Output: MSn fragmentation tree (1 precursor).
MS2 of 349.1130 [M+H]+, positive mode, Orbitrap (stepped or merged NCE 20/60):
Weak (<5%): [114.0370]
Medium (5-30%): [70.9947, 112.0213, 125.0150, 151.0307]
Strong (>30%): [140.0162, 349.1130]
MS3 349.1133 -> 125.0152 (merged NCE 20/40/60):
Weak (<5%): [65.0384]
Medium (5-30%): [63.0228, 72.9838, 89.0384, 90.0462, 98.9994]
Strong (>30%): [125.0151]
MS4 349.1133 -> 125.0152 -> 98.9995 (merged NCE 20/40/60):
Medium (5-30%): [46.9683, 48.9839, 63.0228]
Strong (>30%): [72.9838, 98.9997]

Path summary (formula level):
C18H22ClN2OS+ -(C11H16N2OS)-> C7H6Cl+ -(C2H2)-> C5H4Cl+
Q: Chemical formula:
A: C18H21ClN2OS
Q: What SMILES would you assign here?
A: Cc1nc(C)c(C(=O)N2CCCCC(c3ccc(Cl)cc3)C2)s1
